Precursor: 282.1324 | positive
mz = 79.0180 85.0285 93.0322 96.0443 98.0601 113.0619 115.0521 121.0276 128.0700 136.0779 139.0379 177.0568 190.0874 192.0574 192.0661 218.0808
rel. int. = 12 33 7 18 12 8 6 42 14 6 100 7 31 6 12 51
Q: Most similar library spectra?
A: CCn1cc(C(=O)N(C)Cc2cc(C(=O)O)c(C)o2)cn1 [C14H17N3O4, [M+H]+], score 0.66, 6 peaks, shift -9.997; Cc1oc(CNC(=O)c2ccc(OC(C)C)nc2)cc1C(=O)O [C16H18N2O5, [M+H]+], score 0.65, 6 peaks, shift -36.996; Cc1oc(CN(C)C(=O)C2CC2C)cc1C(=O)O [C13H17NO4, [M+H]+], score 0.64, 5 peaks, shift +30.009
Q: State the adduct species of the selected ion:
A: [M+H]+
Q: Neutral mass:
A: 281.1263
Q: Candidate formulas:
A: C14H19NO5 (-4.3 ppm), C18H19NS (+4.6 ppm), C11H20FNO6 (-8.3 ppm), C15H17F2NO2 (+8.5 ppm); 16 CHNOPSFCl formulas within 10 ppm
Q: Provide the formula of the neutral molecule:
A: C14H19NO5
Q: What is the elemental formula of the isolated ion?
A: C14H20NO5+
Q: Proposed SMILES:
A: CCOC1CC1C(=O)N(C)Cc1cc(C(=O)O)c(C)o1
Q: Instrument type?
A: Bruker timsTOF Pro 2
Q: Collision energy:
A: 20/40/60 eV combined
Q: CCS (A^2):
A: 166.1
